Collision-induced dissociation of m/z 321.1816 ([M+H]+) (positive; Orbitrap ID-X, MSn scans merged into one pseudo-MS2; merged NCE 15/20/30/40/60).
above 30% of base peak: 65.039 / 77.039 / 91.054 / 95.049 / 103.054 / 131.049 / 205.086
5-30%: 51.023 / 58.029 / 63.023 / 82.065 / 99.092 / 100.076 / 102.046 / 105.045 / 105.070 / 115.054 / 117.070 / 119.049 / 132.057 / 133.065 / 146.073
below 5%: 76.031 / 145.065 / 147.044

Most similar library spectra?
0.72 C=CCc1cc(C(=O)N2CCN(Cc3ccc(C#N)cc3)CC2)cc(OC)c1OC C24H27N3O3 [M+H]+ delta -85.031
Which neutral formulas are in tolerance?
C17H30ClFS (+0.8 ppm), C10H21F5N6 (-1.4 ppm), C17H24N2O4 (+2.2 ppm), C12H25ClN6O2 (+4.9 ppm); 12 CHNOPSFCl formulas within 5 ppm
Which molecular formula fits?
C17H24N2O4
Note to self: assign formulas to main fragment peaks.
205.086 C12H13O3+; 131.049 C9H7O+; 115.054 C9H7+; 103.054 C8H7+; 102.046 C8H6+; 99.092 C5H11N2+; 91.054 C7H7+; 77.039 C6H5+
Any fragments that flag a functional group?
91.054 = benzyl/tropylium; 77.039 = phenyl
Compound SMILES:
C=CCc1cc(C(=O)NCCCC(=O)NC)cc(OC)c1OC
